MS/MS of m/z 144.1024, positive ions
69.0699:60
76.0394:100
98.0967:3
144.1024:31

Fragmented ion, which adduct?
[M+H]+
Composition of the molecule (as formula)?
C7H13NO2
What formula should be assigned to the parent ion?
C7H14NO2+
Sum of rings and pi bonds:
2
Functional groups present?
carboxylic acid; secondary amine
Name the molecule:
2-(cyclopentylamino)acetic acid
Predicted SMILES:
O=C(O)CNC1CCCC1
MS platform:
Orbitrap ID-X
CE:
NCE 20%
